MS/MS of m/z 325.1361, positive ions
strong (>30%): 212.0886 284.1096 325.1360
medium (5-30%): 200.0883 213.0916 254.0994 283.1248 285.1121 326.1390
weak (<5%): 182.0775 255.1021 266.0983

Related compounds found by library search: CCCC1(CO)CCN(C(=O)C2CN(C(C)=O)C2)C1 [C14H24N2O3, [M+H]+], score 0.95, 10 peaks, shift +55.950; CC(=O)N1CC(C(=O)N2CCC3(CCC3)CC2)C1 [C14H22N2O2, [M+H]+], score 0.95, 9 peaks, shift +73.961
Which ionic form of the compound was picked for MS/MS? [M+H-H2O]+
Based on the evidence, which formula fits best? C19H19FN2O3
Substructures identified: lactam, secondary amine, benzene ring, aryl fluoride
Q: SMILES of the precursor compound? O=C1COc2ccc(CNC3CCCOc4cc(F)ccc43)cc2N1
Instrument: Bruker timsTOF Pro 2
Which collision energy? 20 eV
Collision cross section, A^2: 170.7
